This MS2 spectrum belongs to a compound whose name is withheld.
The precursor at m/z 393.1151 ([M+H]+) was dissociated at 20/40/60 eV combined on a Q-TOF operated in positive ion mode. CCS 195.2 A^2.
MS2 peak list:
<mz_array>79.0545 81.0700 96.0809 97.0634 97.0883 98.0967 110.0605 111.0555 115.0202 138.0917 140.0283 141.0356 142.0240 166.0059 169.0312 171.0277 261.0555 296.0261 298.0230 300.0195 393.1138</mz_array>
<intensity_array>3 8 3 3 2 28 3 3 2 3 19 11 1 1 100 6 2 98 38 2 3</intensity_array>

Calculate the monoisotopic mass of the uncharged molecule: 392.1074. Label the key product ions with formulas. 296.0261 C12H11ClN3O2S+; 140.0283 C5H6N3S+; 98.0967 C6H12N+. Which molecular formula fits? C18H21ClN4O2S. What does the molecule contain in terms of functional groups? amide; thioether; benzene ring; aryl chloride. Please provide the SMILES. CN(C(=O)CSc1nnc(COc2ccccc2Cl)n1C)C1=CCCC1.
